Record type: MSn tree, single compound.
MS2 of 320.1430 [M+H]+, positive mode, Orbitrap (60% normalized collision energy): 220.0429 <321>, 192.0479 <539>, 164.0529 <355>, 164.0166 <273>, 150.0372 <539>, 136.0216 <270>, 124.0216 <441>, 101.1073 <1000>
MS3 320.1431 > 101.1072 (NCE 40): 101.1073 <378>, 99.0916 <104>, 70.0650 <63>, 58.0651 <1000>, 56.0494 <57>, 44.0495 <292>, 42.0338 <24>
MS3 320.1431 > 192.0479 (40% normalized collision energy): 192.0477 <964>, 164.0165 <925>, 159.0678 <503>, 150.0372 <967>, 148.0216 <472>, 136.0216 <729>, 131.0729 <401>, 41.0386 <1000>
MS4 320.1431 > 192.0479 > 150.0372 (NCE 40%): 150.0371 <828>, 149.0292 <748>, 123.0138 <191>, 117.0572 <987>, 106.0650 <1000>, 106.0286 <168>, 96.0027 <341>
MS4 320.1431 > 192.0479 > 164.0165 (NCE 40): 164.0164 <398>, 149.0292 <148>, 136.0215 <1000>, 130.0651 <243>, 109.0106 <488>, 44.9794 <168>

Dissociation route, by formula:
C16H22N3O2S+ -(C11H9NO2S)-> C5H13N2+
C16H22N3O2S+ -(C6H12N2O)-> C10H10NOS+ -(C2H2O)-> C8H8NS+
C16H22N3O2S+ -(C6H12N2O)-> C10H10NOS+ -(C2H4)-> C8H6NOS+
1. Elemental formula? C16H21N3O2S
2. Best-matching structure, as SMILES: CN1CCN(C(=O)CC2CSc3ccccc3NC2=O)CC1
3. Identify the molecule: 3-[2-(4-methyl-1-piperazinyl)-2-oxoethyl]-2,3-dihydro-1,5-benzothiazepin-4(5H)-one
